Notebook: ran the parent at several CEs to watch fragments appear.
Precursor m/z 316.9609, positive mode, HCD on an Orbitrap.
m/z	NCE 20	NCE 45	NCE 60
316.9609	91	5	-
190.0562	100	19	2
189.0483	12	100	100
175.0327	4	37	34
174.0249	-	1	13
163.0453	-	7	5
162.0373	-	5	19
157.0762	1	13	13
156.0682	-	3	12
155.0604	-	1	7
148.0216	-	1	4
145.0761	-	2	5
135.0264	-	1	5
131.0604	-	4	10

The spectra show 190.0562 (C10H10N2S+) as the strongest signal at low energy, with 189.0483 (C10H9N2S+) taking its place at high energy.
What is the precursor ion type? [M+H]+. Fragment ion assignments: 190.0562 C10H10N2S+, 189.0483 C10H9N2S+, 175.0327 C9H7N2S+, 174.0249 C9H6N2S+. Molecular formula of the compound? C10H9IN2S. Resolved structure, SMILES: Cc1sc(C)c(-c2ccncn2)c1I.
